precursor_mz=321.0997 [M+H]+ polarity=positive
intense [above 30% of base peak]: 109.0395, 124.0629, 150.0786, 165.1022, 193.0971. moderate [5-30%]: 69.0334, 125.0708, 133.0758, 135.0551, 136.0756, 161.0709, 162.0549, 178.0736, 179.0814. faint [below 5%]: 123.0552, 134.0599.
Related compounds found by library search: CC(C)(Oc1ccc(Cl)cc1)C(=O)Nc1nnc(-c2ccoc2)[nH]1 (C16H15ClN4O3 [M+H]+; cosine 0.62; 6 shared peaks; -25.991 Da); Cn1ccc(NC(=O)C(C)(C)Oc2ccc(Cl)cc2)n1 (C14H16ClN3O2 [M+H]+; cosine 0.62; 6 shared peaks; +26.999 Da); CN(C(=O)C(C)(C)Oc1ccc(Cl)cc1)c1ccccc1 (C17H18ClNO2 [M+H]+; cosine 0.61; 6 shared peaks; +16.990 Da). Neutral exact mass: 320.0928. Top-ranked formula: C16H17ClN2O3. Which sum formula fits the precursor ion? C16H18ClN2O3+. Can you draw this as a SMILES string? c1(NC(=O)C(C)(C)Oc2ccc(Cl)cc2)ccc(OC)nc1. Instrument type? Orbitrap ID-X. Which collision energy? 60% (normalized).
